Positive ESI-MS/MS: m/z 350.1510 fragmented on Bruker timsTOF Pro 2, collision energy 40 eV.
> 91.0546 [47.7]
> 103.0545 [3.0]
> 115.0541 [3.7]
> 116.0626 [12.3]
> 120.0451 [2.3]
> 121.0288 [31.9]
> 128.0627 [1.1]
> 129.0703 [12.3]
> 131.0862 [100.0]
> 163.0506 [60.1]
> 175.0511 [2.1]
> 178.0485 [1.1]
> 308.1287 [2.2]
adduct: [M+H]+
formula: C20H19N3O3
fragments: 163.0506 C8H7N2O2+; 131.0862 C10H11+; 129.0703 C10H9+; 116.0626 C9H8+; 91.0546 C7H7+
smiles: O=C(COc1ccc(-c2nnco2)cc1)NC(c1ccccc1)C1CC1
